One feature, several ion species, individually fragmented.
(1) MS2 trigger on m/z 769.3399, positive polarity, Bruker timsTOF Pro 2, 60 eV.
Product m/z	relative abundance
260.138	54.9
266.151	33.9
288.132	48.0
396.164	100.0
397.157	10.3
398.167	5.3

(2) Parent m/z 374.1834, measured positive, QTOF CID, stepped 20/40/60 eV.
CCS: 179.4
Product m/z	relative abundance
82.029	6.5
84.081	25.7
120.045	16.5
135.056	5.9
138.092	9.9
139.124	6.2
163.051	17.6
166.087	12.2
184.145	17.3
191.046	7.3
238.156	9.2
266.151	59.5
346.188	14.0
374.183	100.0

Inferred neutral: 373.1753 from 769.3399 as [2M+Na]+; 373.1761 from 374.1834 as [M+H]+
Q: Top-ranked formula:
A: C18H23N5O4
Q: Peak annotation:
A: from the [M+H]+ precursor, 346.188 C17H24N5O3+; 184.145 C9H18N3O+; 163.051 C8H7N2O2+; 120.045 C7H6NO+; 84.081 C5H10N+
Q: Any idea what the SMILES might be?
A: O=C(CCc1nc(-c2ccco2)no1)N1CCCC(N2CCNCC2=O)C1
